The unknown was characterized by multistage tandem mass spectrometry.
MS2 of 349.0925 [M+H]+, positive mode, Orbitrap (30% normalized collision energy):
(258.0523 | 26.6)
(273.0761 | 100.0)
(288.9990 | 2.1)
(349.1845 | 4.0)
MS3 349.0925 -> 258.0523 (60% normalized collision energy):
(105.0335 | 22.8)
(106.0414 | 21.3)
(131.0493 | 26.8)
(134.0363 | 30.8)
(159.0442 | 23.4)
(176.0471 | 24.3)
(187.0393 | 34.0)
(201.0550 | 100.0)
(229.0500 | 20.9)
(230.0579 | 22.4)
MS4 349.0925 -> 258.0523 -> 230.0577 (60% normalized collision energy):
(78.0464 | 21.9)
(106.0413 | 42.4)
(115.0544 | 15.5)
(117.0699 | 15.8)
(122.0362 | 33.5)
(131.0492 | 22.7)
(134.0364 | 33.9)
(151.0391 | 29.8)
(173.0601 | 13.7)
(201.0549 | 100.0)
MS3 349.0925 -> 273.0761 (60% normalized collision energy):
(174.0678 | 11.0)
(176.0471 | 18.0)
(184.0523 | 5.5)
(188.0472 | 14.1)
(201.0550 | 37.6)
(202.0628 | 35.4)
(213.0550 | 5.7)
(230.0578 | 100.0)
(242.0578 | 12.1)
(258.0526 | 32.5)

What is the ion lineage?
C17H17O8+ -(C3H7O3)-> C14H10O5+ -(CO)-> C13H10O4+
C17H17O8+ -(C2H4O3)-> C15H13O5+
What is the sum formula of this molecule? C17H16O8
Assigned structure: COC(=O)c1c(O)cc(C)cc1Oc1c(OC)cc(O)cc1C(=O)O
